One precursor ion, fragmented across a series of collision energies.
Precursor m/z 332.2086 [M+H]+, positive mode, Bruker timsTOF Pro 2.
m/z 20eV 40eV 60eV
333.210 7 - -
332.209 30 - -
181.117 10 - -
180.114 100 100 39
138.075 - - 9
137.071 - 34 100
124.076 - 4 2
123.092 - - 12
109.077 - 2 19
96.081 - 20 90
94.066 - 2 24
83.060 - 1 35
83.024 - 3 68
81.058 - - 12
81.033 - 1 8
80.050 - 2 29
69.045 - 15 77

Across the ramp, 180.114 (C9H14N3O+) is the base peak at the low end and 137.071 (C7H9N2O+) at the high end.
formula: C17H25N5O2
smiles: Cc1noc(C2CCN(CC3CCOC3c3ccnn3C)CC2)n1
